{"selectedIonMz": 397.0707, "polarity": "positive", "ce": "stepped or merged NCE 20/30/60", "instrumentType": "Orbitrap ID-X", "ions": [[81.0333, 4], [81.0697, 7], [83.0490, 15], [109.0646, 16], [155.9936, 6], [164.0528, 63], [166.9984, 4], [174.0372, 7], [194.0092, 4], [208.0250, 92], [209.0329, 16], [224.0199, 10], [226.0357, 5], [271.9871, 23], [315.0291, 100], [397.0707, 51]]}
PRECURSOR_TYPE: [M+H]+
Exact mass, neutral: 396.0636
Which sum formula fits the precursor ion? C17H21N2O3S3+
Assigned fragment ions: 315.0291 C12H15N2O2S3+, 271.9871 C10H10NO2S3+, 209.0329 C10H11NS2+, 208.0250 C10H10NS2+, 109.0646 C7H9O+
What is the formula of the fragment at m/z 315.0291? C12H15N2O2S3+
Proposed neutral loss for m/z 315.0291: C5H6O
Elemental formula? C17H20N2O3S3
In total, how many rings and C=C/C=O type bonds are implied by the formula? 9
Detected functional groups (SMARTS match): sulfonamide, furan, thiophene, thiazole
SMILES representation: Cc1nc(-c2cc(S(=O)(=O)NC(C)Cc3ccco3)c(C)s2)sc1C
